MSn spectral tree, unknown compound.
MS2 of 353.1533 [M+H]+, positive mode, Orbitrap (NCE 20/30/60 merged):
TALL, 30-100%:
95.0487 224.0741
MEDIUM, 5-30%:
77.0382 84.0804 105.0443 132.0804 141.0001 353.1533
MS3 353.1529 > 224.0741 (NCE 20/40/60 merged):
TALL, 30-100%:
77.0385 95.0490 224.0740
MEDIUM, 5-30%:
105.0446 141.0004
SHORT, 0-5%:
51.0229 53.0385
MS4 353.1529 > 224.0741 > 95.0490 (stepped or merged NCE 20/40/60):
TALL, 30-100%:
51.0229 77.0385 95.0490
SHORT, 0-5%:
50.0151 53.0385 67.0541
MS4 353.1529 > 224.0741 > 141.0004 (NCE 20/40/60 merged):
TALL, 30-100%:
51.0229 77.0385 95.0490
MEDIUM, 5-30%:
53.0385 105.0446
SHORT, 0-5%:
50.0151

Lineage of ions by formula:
C17H25N2O4S+ -(C6H11NO2)-> C11H14NO2S+ -(C5H7NOS)-> C6H7O+
C17H25N2O4S+ -(C6H11NO2)-> C11H14NO2S+ -(C5H9N)-> C6H5O2S+
Q: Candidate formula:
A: C17H24N2O4S
Q: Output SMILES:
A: O=C(NCC1CCCO1)C1CCCCN1S(=O)(=O)c1ccccc1
